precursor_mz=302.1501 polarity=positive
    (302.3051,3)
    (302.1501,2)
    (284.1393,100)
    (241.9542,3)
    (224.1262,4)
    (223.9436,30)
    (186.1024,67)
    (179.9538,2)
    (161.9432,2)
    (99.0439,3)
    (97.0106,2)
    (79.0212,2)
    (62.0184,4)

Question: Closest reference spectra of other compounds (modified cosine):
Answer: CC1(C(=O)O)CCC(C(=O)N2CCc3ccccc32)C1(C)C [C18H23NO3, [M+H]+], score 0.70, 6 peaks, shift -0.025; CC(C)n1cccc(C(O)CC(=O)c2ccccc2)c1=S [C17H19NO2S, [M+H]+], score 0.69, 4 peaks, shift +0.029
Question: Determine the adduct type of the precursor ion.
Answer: [M+H]+
Question: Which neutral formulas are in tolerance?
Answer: C8H21ClFN7O2 (-0.3 ppm), C16H19N3O3 (+0.6 ppm), C8H23N5O5S (+2.8 ppm), C13H26ClF2NS (-4.8 ppm); 16 CHNOPSFCl formulas within 5 ppm
Question: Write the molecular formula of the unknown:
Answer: C16H19N3O3
Question: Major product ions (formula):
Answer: 284.1393 C16H18N3O2+, 186.1024 C11H12N3+
Question: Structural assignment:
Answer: O=C(NCC(O)c1ccc(-n2cccn2)cc1)C1CCOC1
Question: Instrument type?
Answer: Orbitrap ID-X
Question: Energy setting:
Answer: NCE 15
